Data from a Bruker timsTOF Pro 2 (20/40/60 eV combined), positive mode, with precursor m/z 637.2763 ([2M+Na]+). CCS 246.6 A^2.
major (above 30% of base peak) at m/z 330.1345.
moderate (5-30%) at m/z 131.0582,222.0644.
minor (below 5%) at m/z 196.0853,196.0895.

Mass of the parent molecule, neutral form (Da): 307.1433. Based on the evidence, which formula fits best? C17H17N5O. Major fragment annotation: 222.0644 C11H9N3NaO+; 131.0582 C6H8N2Na+. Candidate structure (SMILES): O=C(NCc1ccccn1)NCc1ccccc1-n1cccn1. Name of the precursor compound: 1-{[2-(1H-pyrazol-1-yl)phenyl]methyl}-3-[(pyridin-2-yl)methyl]urea.
